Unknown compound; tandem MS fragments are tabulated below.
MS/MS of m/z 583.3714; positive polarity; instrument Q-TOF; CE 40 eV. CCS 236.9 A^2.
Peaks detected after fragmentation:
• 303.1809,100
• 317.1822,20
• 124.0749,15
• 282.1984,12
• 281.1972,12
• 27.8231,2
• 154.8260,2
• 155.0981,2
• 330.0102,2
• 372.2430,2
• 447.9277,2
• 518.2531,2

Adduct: [2M+Na]+
Formula: C14H24N4O2
Smiles: Cc1nn(C(C)C)c(C)c1NC(=O)N1CCCC1CO
